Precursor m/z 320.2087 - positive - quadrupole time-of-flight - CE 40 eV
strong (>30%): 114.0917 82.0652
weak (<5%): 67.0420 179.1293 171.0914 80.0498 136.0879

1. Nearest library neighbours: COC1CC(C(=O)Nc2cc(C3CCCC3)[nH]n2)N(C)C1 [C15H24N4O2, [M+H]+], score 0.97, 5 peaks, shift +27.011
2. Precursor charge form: [M+H]+
3. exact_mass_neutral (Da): 319.2008
4. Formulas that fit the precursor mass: C16H25N5O2 (+1.9 ppm), C16H33NOS2 (+3.3 ppm), C11H26ClN9 (+4.6 ppm); 11 CHNOPSFCl formulas within 10 ppm
5. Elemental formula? C16H25N5O2
6. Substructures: amide, methoxy, tertiary amine, pyrrolidine
7. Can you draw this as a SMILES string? COC1CC(C(=O)N2CCCN(c3cccnn3)CC2)N(C)C1
